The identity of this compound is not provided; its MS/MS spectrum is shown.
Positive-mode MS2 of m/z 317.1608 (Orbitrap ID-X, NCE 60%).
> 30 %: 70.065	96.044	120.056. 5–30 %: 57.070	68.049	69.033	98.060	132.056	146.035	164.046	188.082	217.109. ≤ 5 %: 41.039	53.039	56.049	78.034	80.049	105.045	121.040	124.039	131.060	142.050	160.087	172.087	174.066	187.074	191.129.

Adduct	[M+H]+
Neutral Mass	316.1535
Precursor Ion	C16H21N4O3+
Fragments	188.082 C10H10N3O+, 164.046 C7H6N3O2+, 146.035 C7H4N3O+, 120.056 C6H6N3+, 98.060 C5H8NO+, 96.044 C5H6NO+, 70.065 C4H8N+, 69.033 C4H5O+
Diagnostic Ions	70.065 = pyrrolinium (proline/pyrrolidine immonium), 57.070 = butyl cation
Formula	C16H20N4O3
Rdbe	9
Groups	carbamate; pyridine; pyrrolidine
Smiles	CC(C)(C)OC(=O)N1CCC(c2nc(-c3ccccn3)no2)C1
